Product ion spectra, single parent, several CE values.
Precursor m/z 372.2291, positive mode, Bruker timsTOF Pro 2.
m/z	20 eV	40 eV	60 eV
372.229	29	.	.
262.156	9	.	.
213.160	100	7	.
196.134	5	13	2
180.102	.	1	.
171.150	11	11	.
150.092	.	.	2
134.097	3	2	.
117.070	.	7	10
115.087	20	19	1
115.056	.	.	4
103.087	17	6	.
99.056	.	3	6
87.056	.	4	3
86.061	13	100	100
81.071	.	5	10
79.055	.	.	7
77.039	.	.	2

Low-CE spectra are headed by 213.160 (C11H21N2O2+); high-CE spectra are headed by 86.061 (C4H8NO+).
adduct: [M+H]+
fragments: 213.160 C11H21N2O2+, 196.134 C11H18NO2+, 171.150 C9H19N2O+, 117.070 C9H9+, 115.087 C5H11N2O+, 86.061 C4H8NO+
formula: C21H29N3O3
name: 7-acetyl-N-(2,3-dihydro-1H-inden-2-yl)-3-oxa-7,10-diazaspiro[5.6]dodecane-10-carboxamide
smiles: CC(=O)N1CCN(C(=O)NC2Cc3ccccc3C2)CCC12CCOCC2
